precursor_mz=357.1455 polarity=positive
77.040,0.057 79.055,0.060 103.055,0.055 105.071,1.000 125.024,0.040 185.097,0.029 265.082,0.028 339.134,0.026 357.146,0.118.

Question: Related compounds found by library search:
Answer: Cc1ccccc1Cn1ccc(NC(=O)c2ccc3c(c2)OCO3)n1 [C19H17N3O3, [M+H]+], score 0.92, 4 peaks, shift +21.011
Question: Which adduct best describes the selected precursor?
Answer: [M+H]+
Question: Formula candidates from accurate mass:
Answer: C16H21FN2O6 (-0.4 ppm), C19H20N2O5 (+2.8 ppm), C10H22F5N4O2P (-5.1 ppm), C23H20N2S (+9.8 ppm); 78 CHNOPSFCl formulas within 10 ppm
Question: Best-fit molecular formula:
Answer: C19H20N2O5
Question: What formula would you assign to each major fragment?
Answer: 125.024 C6H5O3+, 105.071 C8H9+, 103.055 C8H7+, 79.055 C6H7+, 77.040 C6H5+
Question: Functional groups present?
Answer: carboxylic acid; amide; lactam; benzene ring; furan
Question: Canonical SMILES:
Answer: Cc1ccc(CN2CC(C(=O)NCc3ccc(C(=O)O)o3)CC2=O)cc1
Question: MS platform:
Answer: Bruker timsTOF Pro 2
Question: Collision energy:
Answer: stepped 20/40/60 eV
Question: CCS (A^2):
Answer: 179.4
